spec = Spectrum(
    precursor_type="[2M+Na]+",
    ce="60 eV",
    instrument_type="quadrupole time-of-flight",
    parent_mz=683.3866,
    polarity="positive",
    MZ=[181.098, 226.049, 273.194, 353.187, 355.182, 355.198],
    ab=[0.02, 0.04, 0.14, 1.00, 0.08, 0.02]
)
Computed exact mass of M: 330.1977. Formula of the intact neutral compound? C16H30N2O3S. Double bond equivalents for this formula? 3. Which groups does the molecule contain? sulfone; urea. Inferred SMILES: CC1CCC(NC(=O)NC2CCC(S(C)(=O)=O)CC2)CC1C.
